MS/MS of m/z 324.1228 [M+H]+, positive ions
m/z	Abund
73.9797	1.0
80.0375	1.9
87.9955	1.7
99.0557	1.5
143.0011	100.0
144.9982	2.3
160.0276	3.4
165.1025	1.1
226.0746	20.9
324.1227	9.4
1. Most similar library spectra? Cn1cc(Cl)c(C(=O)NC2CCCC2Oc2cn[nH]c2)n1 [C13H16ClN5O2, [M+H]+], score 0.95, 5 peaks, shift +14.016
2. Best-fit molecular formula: C14H18ClN5O2
3. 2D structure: c1nn(C)cc1OC1CCCC1NC(=O)c1nn(C)cc1Cl
4. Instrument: Bruker timsTOF Pro 2
5. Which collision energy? 20/40/60 eV combined
6. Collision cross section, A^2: 174.1
